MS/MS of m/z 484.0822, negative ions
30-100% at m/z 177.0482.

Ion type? [M+HCOO]-. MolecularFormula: C19H19F2N3O3S2. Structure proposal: n1(CCNC(=O)c2ccccc2S(=O)(=O)C(F)F)nc(C)c(-c2ccsc2)c1C. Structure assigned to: 2-difluoromethanesulfonyl-N-{2-[3,5-dimethyl-4-(thiophen-3-yl)-1H-pyrazol-1-yl]ethyl}benzamide. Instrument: Orbitrap ID-X. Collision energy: NCE 60%.
